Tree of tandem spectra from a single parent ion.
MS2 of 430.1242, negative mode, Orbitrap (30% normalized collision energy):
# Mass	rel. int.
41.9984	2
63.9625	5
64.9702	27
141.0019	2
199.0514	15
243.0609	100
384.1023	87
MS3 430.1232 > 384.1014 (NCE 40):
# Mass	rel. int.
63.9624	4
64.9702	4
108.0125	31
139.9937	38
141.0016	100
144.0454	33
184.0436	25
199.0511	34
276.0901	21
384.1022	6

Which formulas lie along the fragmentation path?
C21H21FN3O4S- -(C2H3F)-> C19H18N3O4S-
Ionization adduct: [M-H]-. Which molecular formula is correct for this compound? C21H22FN3O4S. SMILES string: O=C(NCCS(=O)(=O)N1CCN(c2ccccc2F)CC1)c1cc2ccccc2o1.
